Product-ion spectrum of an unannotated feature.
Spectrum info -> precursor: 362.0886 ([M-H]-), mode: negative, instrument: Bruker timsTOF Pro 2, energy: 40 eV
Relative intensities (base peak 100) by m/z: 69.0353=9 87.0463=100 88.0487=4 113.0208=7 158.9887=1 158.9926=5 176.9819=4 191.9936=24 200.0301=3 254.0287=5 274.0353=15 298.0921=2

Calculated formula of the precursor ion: C15H18F2NO5S-. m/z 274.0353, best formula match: C11H10F2NO3S-. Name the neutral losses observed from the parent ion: C4H8O2 (C4H8O2) to 274.0353. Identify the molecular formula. C15H19F2NO5S. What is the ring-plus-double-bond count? 6. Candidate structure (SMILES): CC(C)(C(=O)O)C1(O)CCN(S(=O)(=O)c2cccc(F)c2F)CC1.
